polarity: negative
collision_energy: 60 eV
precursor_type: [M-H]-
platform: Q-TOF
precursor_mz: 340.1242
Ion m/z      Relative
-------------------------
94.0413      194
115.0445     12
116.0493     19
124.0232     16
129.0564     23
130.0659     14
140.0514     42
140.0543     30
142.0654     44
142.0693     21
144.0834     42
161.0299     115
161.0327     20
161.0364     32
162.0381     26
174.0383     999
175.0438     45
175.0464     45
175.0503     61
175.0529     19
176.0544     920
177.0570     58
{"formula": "C17H19N5OS", "groups": "amide, aniline nitrogen, pyridine, thiophene", "smiles": "Cc1cc(C)c2c(C)c(C(=O)NCCNc3cnccn3)sc2n1"}
